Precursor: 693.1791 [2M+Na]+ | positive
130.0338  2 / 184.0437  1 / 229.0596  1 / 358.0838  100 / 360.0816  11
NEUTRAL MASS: 335.0940
FORMULA: C15H17N3O4S
RDBE: 9
INSTRUMENT: Bruker timsTOF Pro 2
COLLISION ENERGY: 60 eV
CCS: 252.6
